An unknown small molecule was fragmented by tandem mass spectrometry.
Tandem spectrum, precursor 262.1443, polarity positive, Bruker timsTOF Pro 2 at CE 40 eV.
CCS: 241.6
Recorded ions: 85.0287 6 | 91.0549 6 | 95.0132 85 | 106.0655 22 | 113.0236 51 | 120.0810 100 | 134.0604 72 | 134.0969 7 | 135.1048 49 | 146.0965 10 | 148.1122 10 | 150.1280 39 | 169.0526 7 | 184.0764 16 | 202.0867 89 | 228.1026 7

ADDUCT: [M+H]+
PRECURSOR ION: C15H20NO3+
FORMULA: C15H19NO3
RDBE: 7
SMILES: CC(C)c1ccc(N(C)C(=O)C2(C(=O)O)CC2)cc1
